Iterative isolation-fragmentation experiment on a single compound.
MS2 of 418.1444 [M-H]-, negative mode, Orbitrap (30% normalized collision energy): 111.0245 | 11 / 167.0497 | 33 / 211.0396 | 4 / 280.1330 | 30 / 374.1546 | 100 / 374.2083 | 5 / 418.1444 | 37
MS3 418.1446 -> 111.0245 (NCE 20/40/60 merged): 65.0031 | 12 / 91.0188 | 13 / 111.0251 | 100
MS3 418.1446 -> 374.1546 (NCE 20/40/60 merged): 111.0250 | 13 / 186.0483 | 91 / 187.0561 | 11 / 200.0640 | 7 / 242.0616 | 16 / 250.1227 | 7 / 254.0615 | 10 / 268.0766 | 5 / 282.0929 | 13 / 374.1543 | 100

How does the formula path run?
C25H21FNO4- -(CO2)-> C24H21FNO2-
Formula	C25H22FNO4
Smiles	c1(Oc2ccc(C(=O)N(Cc3ccc(C(=O)O)cc3)CC3CC3)cc2)ccccc1F
